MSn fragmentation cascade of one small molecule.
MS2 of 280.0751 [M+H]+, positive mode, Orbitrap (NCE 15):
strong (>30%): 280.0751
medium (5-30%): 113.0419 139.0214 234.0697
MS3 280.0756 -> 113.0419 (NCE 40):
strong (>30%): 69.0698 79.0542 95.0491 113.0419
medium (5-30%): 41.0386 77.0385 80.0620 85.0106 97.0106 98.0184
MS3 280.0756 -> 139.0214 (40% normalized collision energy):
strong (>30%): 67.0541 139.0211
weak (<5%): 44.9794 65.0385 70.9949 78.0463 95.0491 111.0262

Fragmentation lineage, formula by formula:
C12H14N3O3S+ -(C6H5N3O3)-> C6H9S+
C12H14N3O3S+ -(C5H7N3O2)-> C7H7OS+
formula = C12H13N3O3S
smiles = Cc1cc(C(=O)Nc2cnn(CC(=O)O)c2)sc1C
